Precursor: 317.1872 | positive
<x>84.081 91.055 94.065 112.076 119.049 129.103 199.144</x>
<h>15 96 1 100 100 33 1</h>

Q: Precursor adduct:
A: [M+H]+
Q: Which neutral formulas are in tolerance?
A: C9H26FN6O3P (+3.5 ppm), C18H24N2O3 (+3.9 ppm), C18H24F4 (-4.7 ppm), C13H25ClN6O (+6.6 ppm), C15H28N2O3S (-6.8 ppm); 26 CHNOPSFCl formulas within 10 ppm
Q: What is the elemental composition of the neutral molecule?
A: C18H24N2O3
Q: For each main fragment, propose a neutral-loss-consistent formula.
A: 129.103 C6H13N2O+; 119.049 C8H7O+; 112.076 C6H10NO+; 91.055 C7H7+; 84.081 C5H10N+
Q: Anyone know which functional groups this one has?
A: amide, benzene ring, piperidine
Q: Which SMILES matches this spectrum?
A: CC(C)C(=O)N1CCC(C(=O)NC2COc3ccccc32)CC1
Q: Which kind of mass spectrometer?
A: Bruker timsTOF Pro 2
Q: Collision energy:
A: 40 eV
